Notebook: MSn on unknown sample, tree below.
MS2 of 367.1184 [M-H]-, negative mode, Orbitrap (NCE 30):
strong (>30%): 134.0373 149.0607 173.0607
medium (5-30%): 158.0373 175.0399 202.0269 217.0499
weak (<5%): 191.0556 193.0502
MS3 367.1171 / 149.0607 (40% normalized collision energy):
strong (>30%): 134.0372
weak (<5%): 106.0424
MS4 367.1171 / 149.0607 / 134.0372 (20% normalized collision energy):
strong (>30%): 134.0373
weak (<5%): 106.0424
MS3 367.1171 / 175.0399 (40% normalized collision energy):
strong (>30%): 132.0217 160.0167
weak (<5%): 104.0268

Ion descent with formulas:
C21H19O6-, minus C12H10O4 gives C9H9O2-, minus CH3 gives C8H6O2-
C21H19O6-, minus C11H12O3 gives C10H7O3-
Determine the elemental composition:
C21H20O6
Class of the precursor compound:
Phenylpropanoids and polyketides > Diarylheptanoids > Linear diarylheptanoids
Natural-product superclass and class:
Shikimates and Phenylpropanoids / Diarylheptanoids
Inferred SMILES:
COc1cc(C=CC(=O)C=C(O)C=Cc2ccc(O)c(OC)c2)ccc1O
Best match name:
(1E,4Z,6E)-5-hydroxy-1,7-bis(4-hydroxy-3-methoxyphenyl)hepta-1,4,6-trien-3-one
Common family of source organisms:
Zingiberaceae
